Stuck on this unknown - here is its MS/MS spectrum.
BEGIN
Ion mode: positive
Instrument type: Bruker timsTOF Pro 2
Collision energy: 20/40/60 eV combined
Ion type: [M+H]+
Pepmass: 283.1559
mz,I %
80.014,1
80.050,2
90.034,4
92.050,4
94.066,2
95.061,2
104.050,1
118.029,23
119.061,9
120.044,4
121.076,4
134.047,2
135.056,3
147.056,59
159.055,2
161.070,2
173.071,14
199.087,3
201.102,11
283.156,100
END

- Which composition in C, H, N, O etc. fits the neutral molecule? C16H18N4O
- Structure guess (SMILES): Cc1n[nH]cc1C1CCN(c2nccc3occc23)CC1
